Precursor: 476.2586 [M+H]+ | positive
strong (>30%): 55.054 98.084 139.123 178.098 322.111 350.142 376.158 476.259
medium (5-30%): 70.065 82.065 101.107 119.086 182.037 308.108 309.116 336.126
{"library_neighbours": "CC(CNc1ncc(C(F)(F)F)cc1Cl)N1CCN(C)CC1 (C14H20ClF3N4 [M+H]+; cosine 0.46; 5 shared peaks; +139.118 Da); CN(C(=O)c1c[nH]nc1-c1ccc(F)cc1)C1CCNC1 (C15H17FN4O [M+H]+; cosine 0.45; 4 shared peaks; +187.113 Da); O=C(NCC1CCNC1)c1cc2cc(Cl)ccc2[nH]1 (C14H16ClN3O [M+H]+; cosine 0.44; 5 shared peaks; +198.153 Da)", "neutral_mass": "475.2496", "formula": "C26H30FN7O", "fragments": "376.158 C21H19FN5O+; 350.142 C19H17FN5O+; 322.111 C17H13FN5O+; 139.123 C8H15N2+; 98.084 C5H10N2+", "smiles": "COc1cc2c(-c3cnn4cc(N5CCC(N6CCN(C)CC6)CC5)cnc34)ccnc2cc1F", "name": "ALK2-IN-4", "instrument": "Orbitrap ID-X", "collision_energy": "NCE 45%"}
